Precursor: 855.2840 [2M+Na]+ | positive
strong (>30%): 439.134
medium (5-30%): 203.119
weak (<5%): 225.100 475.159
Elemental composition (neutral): C21H19F3N4O2
Structure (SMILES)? c1cc(C(F)(F)F)ccc1-c1noc(CN2CCC(C(N)=O)(c3ccccc3)C2)n1
Instrument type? Bruker timsTOF Pro 2
CE: 20/40/60 eV combined
CCS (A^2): 279.7
